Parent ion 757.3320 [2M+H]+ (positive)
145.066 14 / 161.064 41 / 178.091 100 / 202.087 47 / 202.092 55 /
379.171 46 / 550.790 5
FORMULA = C19H26N2O4S
FRAGMENTS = 202.087 C12H12NO2+, 178.091 C7H16NO2S+, 161.064 C7H13O2S+
SMILES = C1CN(C(=O)NC2CCC(S(C)(=O)=O)CC2)CC=C1c1ccc(O)cc1
NAME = 4-(4-hydroxyphenyl)-N-(4-methanesulfonylcyclohexyl)-1,2,3,6-tetrahydropyridine-1-carboxamide
INSTRUMENT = Bruker timsTOF Pro 2
COLLISION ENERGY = 60 eV
